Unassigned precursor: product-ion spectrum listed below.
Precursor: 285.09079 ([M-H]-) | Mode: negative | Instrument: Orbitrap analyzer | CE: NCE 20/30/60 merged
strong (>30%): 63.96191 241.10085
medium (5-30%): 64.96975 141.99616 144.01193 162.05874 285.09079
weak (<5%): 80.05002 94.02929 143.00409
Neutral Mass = 286.0987
Precursor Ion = C12H17N2O4S-
Formula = C12H18N2O4S
Rdbe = 5
Groups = carboxylic acid; sulfonamide; piperidine
Smiles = CC1CCCN(S(=O)(=O)c2cc(C(=O)O)n(C)c2)C1
Name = 1-METHYL-4-[(3-METHYLPIPERIDIN-1-YL)SULFONYL]-1H-PYRROLE-2-CARBOXYLIC ACID
